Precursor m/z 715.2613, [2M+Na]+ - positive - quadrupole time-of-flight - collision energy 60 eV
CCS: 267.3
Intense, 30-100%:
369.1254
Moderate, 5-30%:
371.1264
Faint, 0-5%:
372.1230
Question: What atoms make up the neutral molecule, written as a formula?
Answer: C18H22N2O3S
